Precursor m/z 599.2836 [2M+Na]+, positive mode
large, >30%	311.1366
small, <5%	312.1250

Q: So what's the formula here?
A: C16H20N2O3
Q: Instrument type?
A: Bruker timsTOF Pro 2
Q: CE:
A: 20 eV
Q: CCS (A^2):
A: 247.3
